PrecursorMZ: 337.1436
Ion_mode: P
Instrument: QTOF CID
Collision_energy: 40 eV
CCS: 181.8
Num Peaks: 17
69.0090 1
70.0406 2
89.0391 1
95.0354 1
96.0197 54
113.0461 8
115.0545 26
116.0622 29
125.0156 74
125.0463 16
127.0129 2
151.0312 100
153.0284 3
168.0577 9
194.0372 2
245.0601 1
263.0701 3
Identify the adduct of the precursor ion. [M+H]+
exact_mass_neutral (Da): 336.1353
Ion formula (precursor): C16H22ClN4O2+
Key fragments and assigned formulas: 151.0312 C9H8Cl+, 125.0156 C7H6Cl+, 96.0197 C3H2N3O+
Formula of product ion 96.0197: C3H2N3O+
Fragment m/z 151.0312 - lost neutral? C7H14N4O2
Fingerprint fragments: 125.0156 = chlorobenzyl
Write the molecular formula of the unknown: C16H21ClN4O2
DBE: 8
What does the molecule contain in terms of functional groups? amide, alcohol, benzene ring, aryl chloride
In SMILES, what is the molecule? n1c(C(=O)NCC(CO)c2ccccc2Cl)ncn1C(C)(C)C
Name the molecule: 1-tert-butyl-N-[2-(2-chlorophenyl)-3-hydroxypropyl]-1H-1,2,4-triazole-3-carboxamide
